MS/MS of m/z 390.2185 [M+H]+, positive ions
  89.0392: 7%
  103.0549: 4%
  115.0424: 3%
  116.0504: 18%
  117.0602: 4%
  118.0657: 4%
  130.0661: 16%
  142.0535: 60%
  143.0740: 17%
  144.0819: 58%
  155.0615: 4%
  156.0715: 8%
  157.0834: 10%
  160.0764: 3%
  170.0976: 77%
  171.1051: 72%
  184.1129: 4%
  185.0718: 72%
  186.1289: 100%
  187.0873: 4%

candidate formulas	C24H27N3O2 (+2.3 ppm), C19H28ClN7 (+4.5 ppm), C12H33FN7O2PS (-6.6 ppm), C20H23N9 (+9.2 ppm); 62 CHNOPSFCl formulas within 10 ppm
formula	C24H27N3O2
smiles	O=c1cc(C)n(-c2ccccc2)nc1C(=O)Nc1c(C(C)C)cccc1C(C)C
instrument	Bruker timsTOF Pro 2
collision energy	60 eV
ccs	200.6
